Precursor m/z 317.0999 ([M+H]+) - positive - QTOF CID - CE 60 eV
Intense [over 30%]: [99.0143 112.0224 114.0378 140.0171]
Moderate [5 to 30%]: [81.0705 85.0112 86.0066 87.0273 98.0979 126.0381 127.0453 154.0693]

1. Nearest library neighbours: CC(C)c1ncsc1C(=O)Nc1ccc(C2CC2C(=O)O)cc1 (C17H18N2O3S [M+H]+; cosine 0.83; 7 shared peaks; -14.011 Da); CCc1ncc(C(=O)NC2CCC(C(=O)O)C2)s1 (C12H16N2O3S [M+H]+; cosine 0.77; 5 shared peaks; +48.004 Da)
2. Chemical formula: C13H20N2O3S2
3. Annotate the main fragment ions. 140.0171 C6H6NOS+; 114.0378 C5H8NS+; 112.0224 C5H6NS+; 99.0143 C4H5NS+; 87.0273 C4H7S+; 86.0066 C3H4NS+; 85.0112 C4H5S+; 81.0705 C6H9+
4. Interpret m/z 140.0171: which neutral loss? C7H15NO2S
5. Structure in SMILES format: CCc1ncsc1C(=O)NC1CCC(S(C)(=O)=O)CC1
6. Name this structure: 4-ethyl-N-(4-methanesulfonylcyclohexyl)-1,3-thiazole-5-carboxamide
